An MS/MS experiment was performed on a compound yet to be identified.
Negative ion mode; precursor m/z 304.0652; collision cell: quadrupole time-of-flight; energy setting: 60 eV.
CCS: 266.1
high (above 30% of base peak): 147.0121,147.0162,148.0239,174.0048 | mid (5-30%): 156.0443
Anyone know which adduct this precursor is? [M-H]-
Empirical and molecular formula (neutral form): C15H15NO4S
What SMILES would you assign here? O=C(COCC1CC1)Nc1ccc2sc(C(=O)O)cc2c1
